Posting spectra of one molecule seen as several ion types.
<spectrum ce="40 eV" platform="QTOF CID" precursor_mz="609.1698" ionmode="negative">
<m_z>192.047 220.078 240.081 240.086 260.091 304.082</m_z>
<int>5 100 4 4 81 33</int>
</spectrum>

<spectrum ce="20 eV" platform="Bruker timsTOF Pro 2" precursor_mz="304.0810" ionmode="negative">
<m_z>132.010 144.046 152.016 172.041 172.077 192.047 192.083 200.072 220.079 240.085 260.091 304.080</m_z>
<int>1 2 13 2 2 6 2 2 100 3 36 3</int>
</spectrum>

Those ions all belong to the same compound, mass 305.0885 from 609.1698 as [2M-H]-, 305.0883 from 304.0810 as [M-H]-.
- Deduce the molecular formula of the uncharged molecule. C13H14F3NO4
- Assign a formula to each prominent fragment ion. from the [M-H]- precursor, 260.091 C12H13F3NO2-
- Tentative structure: o1cc(C(=O)O)cc1C(=O)N(CC1CCC1)CC(F)(F)F
- What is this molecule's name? 5-[(cyclobutylmethyl)(2,2,2-trifluoroethyl)carbamoyl]furan-3-carboxylic acid
